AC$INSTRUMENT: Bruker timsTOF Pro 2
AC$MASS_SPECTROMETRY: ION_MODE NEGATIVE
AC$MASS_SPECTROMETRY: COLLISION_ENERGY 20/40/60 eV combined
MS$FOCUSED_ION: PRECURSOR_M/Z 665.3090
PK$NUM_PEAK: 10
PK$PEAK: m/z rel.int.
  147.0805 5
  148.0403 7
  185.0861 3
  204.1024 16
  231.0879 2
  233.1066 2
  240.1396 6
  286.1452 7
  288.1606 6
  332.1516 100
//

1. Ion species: [2M-H]-
2. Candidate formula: C18H23NO5
3. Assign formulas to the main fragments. 332.1516 C18H22NO5-, 286.1452 C17H20NO3-, 204.1024 C12H14NO2-
4. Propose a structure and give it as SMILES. O=C(O)CN(C(=O)c1ccc(OCC2CC2)cc1)C1CCOCC1
5. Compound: 2-{1-[4-(cyclopropylmethoxy)phenyl]-N-(oxan-4-yl)formamido}acetic acid
